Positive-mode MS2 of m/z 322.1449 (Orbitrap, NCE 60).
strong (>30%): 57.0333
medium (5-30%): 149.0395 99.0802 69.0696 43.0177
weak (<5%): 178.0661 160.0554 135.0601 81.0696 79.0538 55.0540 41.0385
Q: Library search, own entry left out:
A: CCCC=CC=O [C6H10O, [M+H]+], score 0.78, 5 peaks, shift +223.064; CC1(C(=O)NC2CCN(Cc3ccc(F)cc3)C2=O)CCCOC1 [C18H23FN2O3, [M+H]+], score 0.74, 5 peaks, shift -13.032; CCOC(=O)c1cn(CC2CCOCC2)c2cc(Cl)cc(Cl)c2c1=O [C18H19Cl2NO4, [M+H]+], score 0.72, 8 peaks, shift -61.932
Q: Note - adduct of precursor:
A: [M+H]+
Q: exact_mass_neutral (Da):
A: 321.1376
Q: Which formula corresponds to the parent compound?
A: C17H20FNO4
Q: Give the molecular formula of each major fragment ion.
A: 149.0395 C9H6FO+, 99.0802 C6H11O+, 81.0696 C6H9+, 69.0696 C5H9+, 57.0333 C3H5O+, 55.0540 C4H7+, 43.0177 C2H3O+
Q: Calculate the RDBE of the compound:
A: 8
Q: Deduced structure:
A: CC1(C(=O)N2CCc3cc(F)c(C(=O)O)cc3C2)CCCOC1
